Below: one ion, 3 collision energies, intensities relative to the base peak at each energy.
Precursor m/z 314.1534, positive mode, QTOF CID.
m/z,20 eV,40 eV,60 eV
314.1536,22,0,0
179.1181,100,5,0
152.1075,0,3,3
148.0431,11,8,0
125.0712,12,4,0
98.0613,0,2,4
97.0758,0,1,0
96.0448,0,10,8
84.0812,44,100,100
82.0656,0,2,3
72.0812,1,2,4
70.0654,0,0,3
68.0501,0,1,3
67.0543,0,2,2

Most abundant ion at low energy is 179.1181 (C10H15N2O+); at high energy it is 84.0812 (C5H10N+).
1. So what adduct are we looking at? [M+H]+
2. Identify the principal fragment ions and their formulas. 179.1181 C10H15N2O+; 148.0431 C5H10NO2S+; 125.0712 C6H9N2O+; 84.0812 C5H10N+
3. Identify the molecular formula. C14H23N3O3S
4. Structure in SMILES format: N#CCCCC(=O)N1CCC(S(=O)(=O)N2CCCC2)CC1
